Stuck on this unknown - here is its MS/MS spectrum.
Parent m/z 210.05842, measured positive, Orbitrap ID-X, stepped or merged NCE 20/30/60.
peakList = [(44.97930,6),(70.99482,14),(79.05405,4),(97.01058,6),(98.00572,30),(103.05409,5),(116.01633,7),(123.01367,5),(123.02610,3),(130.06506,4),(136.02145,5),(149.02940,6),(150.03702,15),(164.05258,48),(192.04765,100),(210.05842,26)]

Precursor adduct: [M+H]+. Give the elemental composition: C10H11NO2S. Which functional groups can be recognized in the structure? carboxylic acid, thiazole. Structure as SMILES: O=C(O)C1C2CCC1(c1cscn1)C2.
